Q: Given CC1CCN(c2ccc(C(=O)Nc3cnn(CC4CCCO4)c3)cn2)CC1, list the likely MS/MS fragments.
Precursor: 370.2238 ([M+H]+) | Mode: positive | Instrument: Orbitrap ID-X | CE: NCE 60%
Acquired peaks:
43.0178 (7.2) "C2H3O+"
55.0541 (3.7) "C4H7+"
67.0540 (4.4) "C5H7+"
85.0645 (3.1) "C5H9O+"
98.0962 (12.6) "C6H12N+"
133.0394 (4.1) "C7H5N2O+"
175.1230 (2.7) "C11H15N2+"
176.1309 (3.8) "C11H16N2+"
201.1022 (4.2) "C12H13N2O+"
203.1179 (100.0) "C12H15N2O+"
216.0879 (2.6) "C10H10N5O+"
